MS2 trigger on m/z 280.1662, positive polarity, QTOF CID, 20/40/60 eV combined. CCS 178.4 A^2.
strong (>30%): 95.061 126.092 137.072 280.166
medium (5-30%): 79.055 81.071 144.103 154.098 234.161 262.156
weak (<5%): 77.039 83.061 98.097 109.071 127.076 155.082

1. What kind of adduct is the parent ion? [M+H]+
2. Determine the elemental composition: C14H21N3O3
3. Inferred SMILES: Cn1cc(CCC(=O)NC2CCC(C(=O)O)CC2)cn1
